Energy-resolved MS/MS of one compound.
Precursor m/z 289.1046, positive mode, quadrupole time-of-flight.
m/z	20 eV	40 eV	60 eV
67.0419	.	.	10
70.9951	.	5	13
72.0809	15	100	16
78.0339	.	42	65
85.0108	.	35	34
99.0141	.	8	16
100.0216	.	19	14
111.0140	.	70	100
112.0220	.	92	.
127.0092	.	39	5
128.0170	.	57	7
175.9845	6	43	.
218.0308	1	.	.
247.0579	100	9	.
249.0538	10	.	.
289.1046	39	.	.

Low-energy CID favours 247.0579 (C9H15N2O2S2+), whereas high-energy CID favours 111.0140 (C5H5NS+).
Name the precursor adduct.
[M+H]+
What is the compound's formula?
C12H20N2O2S2
Inferred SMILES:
CCN(CC)S(=O)(=O)c1ccc(SC(C)C)nc1
